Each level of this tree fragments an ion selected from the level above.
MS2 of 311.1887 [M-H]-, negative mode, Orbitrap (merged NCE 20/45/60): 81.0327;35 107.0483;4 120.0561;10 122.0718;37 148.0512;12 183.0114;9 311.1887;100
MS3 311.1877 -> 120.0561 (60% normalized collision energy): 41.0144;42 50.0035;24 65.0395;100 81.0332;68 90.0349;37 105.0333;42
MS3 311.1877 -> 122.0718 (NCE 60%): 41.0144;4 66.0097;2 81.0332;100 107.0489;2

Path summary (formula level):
C18H23N4O- -(C12H17NO)-> C6H6N3-
C18H23N4O- -(C12H15NO)-> C6H8N3-
FORMULA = C18H24N4O
SMILES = CC(C)CC(NC(=O)C1CCn2ncnc2C1)c1ccccc1
